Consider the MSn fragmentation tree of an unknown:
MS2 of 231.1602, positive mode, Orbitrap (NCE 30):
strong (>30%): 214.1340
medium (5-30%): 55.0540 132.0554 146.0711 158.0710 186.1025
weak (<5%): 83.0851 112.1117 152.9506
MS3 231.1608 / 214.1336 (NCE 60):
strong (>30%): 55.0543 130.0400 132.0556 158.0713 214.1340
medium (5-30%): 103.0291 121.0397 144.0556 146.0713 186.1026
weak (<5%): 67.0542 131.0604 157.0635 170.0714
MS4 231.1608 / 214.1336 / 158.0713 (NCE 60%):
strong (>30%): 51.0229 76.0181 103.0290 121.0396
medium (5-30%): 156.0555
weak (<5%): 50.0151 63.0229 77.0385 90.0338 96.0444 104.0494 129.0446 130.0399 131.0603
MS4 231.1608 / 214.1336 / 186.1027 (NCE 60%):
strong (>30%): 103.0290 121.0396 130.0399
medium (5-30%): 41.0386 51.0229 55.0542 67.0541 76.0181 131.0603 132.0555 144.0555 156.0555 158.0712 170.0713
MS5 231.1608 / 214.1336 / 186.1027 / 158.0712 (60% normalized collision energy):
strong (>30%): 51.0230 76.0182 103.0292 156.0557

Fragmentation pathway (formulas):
C13H19N4+, minus H3N gives C13H16N3+, minus C4H8 gives C9H8N3+
C13H19N4+, minus H3N gives C13H16N3+, minus C2H4 gives C11H12N3+, minus C2H4 gives C9H8N3+
- Give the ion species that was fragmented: [M+H]+
- What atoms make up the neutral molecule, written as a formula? C13H18N4
- Translate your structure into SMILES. C1CC(CCN)CCN1c1ccc(C#N)nc1
